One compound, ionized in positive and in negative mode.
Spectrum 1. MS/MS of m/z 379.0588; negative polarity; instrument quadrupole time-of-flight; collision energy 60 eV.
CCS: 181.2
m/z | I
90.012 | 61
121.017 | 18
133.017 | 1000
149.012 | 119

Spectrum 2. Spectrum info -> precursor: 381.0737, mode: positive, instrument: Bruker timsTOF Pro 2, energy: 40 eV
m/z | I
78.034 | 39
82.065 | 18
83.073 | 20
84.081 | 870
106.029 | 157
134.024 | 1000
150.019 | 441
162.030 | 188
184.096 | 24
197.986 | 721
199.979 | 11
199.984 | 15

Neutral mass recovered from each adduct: 380.0661 from 379.0588 as [M-H]-; 380.0664 from 381.0737 as [M+H]+.
{"formula": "C14H15F3N2O5S", "fragments": "from the [M+H]+ precursor, 197.986 C7H4NO4S+; 106.029 C6H4NO+; 84.081 C5H10N+; 78.034 C5H4N+", "smiles": "O=c1[nH]c2ccc(S(=O)(=O)N3CCCC(OCC(F)(F)F)C3)cc2o1"}
